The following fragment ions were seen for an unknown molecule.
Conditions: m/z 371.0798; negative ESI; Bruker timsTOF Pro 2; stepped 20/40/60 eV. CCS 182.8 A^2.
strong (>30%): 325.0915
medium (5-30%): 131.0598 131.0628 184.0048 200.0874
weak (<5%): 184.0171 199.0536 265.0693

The [M-H]- assignment implies a neutral mass of 371.0798 + 1.0073 = 372.0871 Da.
Formula: C15H15F3N4O2S, +0.8 ppm, RDBE 9 (one of 151 candidates at 10 ppm).
Key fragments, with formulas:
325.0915 C14H12F3N4O2-, loss of CH2S
184.0048 C5H5F3NOS-, loss of C10H9N3O
131.0598 C8H7N2-, loss of C7H7F3N2O2S
Q: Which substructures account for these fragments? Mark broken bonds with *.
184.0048 *SCC(*)C(=O)NCC(F)(F)F
131.0598 *c1cn2ccc(C)cc2n1
The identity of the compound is Cc1ccn2cc(C(=O)N3CSCC3C(=O)NCC(F)(F)F)nc2c1, formula C15H15F3N4O2S.
